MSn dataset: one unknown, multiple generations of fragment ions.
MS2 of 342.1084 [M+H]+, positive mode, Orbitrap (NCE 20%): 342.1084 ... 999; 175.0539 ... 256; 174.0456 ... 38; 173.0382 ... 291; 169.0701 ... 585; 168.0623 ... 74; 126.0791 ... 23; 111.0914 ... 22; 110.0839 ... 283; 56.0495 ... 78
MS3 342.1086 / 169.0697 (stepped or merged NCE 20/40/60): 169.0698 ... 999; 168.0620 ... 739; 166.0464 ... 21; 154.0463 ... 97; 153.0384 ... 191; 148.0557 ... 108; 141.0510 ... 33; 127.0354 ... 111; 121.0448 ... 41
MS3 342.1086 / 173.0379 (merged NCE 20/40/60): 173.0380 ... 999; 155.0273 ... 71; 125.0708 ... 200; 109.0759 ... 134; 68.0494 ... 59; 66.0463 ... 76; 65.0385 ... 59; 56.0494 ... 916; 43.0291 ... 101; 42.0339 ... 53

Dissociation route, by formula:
C15H18F2N3O2S+, minus C9H9F2N gives C6H9N2O2S+
FORMULA	C15H17F2N3O2S
SMILES	Cc1nn(C)c(C)c1S(=O)(=O)N1CCCc2cc(F)c(F)cc21
